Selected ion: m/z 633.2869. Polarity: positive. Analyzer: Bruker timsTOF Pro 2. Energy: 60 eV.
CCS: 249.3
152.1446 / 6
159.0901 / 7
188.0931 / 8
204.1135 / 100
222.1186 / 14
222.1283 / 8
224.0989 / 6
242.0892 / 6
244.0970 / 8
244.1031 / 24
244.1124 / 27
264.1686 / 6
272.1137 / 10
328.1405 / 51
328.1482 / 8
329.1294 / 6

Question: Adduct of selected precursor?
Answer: [2M+Na]+
Question: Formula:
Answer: C14H19N5O3
Question: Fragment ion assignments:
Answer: 272.1137 C13H14N5O2+; 204.1135 C11H14N3O+; 188.0931 C9H10N5+
Question: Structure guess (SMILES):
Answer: CCc1cc(O)nc(CN2CC(O)CC2c2nc(C)no2)n1
